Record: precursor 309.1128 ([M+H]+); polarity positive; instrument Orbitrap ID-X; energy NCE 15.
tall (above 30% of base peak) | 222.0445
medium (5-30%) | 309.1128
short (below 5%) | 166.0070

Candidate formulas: C12H16N6O2S (-0.1 ppm), C10H18FN4O4P (+1.8 ppm), C9H20ClF3N4S (+1.9 ppm), C19H16O4 (+2.2 ppm), C7H16F4N6OS (+4.2 ppm); 25 CHNOPSFCl formulas within 5 ppm. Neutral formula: C12H16N6O2S. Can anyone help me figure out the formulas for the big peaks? 222.0445 C8H8N5OS+. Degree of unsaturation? 8. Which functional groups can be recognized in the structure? amide; thioether; morpholine; pyrimidine. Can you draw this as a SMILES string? CCn1nnc2c(SCC(=O)N3CCOCC3)ncnc21.
